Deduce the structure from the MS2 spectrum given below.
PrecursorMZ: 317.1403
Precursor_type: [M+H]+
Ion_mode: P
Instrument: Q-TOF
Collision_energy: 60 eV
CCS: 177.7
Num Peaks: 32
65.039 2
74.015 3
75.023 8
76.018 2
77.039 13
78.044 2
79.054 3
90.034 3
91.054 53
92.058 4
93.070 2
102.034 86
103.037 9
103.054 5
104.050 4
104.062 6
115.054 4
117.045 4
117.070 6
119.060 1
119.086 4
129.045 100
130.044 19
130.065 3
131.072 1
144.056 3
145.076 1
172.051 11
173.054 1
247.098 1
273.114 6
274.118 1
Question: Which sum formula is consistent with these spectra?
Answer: C19H16N4O
Question: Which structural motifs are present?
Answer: benzene ring; pyrimidine
Question: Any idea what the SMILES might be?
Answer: CC(C)c1ccc(-c2nn3cnc4ccccc4c3nc2=O)cc1
